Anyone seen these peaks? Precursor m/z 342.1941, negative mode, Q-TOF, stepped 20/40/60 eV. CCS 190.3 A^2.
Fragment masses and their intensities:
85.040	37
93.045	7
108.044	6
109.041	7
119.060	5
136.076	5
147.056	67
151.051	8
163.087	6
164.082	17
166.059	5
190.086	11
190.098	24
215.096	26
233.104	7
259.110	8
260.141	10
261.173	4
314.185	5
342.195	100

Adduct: [M-H]-
Formula: C18H25N5O2
Smiles: C#CCCC1(CCC(=O)NC(C)c2nc(C3CCCCC3)no2)N=N1
